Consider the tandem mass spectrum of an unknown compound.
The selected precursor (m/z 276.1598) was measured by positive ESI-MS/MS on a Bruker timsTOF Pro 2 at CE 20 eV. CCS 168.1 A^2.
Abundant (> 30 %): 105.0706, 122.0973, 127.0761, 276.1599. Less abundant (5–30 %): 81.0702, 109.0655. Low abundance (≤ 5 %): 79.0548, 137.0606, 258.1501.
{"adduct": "[M+H]+", "formula": "C16H21NO3", "groups": "carboxylic acid; amide; benzene ring", "smiles": "O=C(O)C1CCC(C(=O)NCCc2ccccc2)CC1"}
